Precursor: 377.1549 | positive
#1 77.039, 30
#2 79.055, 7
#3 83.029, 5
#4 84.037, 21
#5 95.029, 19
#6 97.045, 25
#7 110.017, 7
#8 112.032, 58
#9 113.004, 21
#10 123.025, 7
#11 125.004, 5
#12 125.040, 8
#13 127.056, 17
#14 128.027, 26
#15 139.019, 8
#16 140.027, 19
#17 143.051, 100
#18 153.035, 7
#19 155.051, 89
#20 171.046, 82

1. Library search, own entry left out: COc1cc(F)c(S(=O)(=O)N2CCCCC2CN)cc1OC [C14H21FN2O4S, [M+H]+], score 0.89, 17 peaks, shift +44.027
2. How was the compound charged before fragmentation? [M+H]+
3. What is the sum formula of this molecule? C16H25FN2O5S
4. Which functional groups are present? alcohol; methoxy; tertiary amine; sulfonamide; benzene ring; piperidine; aryl fluoride
5. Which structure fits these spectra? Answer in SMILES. COc1cc(F)c(S(=O)(=O)N2CCC(N(C)CCO)CC2)cc1OC
6. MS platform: Bruker timsTOF Pro 2
7. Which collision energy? 60 eV
8. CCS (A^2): 183.6
